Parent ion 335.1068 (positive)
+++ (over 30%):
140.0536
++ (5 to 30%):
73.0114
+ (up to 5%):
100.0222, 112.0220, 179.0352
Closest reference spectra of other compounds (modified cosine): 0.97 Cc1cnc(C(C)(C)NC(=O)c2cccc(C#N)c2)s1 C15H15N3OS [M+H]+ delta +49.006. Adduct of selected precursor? [M+H]+. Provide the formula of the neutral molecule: C16H18N2O4S. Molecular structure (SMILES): Cc1cnc(C(C)(C)NC(=O)c2cccc(OCC(=O)O)c2)s1. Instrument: Bruker timsTOF Pro 2. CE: 40 eV. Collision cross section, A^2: 182.3.
